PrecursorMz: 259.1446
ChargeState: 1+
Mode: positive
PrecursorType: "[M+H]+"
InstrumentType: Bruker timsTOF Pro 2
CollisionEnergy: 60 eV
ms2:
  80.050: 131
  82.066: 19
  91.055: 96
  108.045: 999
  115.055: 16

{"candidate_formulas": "C6H20FN6O2P (+1.5 ppm), C15H18N2O2 (+1.9 ppm), C14H23ClO2 (-5.2 ppm), C8H15FN8O (+7.9 ppm); 13 CHNOPSFCl formulas within 10 ppm", "formula": "C15H18N2O2", "diagnostic_ions": "91.055 = benzyl/tropylium", "rdbe": "8", "smiles": "Cc1[nH]ccc1C(=O)NC(CO)Cc1ccccc1", "name": "N-(1-hydroxy-3-phenylpropan-2-yl)-2-methyl-1H-pyrrole-3-carboxamide"}
